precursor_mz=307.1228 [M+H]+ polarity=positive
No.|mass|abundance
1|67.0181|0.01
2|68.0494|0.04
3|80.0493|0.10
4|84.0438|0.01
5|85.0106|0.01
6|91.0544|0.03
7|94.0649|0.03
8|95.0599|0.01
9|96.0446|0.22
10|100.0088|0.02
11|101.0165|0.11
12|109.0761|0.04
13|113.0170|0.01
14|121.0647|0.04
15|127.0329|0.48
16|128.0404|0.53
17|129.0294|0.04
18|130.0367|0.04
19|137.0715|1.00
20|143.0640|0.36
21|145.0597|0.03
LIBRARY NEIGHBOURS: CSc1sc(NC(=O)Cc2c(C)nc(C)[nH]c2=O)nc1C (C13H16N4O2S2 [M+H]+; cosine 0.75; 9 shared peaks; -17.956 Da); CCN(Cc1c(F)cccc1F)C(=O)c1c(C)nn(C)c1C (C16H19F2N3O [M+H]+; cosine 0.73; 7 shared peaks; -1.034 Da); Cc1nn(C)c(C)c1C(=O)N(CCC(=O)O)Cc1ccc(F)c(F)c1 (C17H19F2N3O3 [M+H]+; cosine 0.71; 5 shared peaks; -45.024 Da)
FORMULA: C14H18N4O2S
GROUPS: amide, thiazole, pyrimidine
SMILES: Cc1nc(C)c(CC(=O)Nc2nc(C(C)C)cs2)c(=O)[nH]1
INSTRUMENT: Bruker timsTOF Pro 2
COLLISION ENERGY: 60 eV
CCS: 172.3
